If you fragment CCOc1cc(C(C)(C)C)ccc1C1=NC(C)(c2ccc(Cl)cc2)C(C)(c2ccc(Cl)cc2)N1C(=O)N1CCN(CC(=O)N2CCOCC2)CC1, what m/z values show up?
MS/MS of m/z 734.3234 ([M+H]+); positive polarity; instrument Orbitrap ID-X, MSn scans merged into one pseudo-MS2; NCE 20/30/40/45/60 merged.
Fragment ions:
125.071:100%(C6H9N2O+) 240.135:40%(C11H18N3O3+) 70.029:23%(C3H4NO+) 127.087:14%(C6H11N2O+) 42.034:9%(C2H4N+) 198.124:8%(C9H16N3O2+) 100.076:8%(C5H10NO+) 153.066:6%(C7H9N2O2+) 212.140:6%(C10H18N3O2+) 114.091:4%(C6H12NO+) 97.076:3%(C5H9N2+) 56.050:2%(C3H6N+) 114.055:2%(C5H8NO2+)
